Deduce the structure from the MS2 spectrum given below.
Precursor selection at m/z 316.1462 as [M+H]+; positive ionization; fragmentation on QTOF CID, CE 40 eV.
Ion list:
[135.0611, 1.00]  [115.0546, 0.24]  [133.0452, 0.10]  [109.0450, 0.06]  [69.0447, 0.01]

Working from [M+H]+: M = 316.1462 - 1.0073 = 315.1389 Da.
Of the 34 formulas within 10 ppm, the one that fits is C17H18FN3O2 (+2.0 ppm, RDBE 10).
Which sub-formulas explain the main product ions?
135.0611 C9H8F+, loss of C8H11N3O2
133.0452 C9H6F+, loss of C8H13N3O2
115.0546 C9H7+, loss of C8H12FN3O2
109.0450 C7H6F+, loss of C10H13N3O2; fluorobenzyl
Annotation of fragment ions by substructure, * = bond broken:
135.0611 *C1(c2ccccc2F)CC1
133.0452 *C1(c2ccccc2F)CC1
115.0546 *c1ccccc1C1(*)CC1
Formula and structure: C17H18FN3O2; O=C(NC1CC(O)C1n1cccn1)C1(c2ccccc2F)CC1
